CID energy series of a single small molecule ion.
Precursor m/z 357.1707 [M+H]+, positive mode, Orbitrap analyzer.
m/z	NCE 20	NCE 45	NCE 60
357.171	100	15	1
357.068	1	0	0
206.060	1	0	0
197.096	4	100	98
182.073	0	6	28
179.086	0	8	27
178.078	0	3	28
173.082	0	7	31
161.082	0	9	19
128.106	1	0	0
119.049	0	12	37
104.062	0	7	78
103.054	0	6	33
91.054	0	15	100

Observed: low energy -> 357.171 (C22H21N4O+) base peak; high energy -> 91.054 (C7H7+) base peak.
1. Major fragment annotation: 197.096 C14H13O+, 182.073 C13H10O+, 179.086 C14H11+, 178.078 C14H10+, 173.082 C9H9N4+, 161.082 C8H9N4+, 119.049 C8H7O+, 104.062 C8H8+
2. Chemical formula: C22H20N4O
3. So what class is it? Diphenylethers
4. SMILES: Nc1ccc2ncnc(NCCc3ccc(Oc4ccccc4)cc3)c2c1
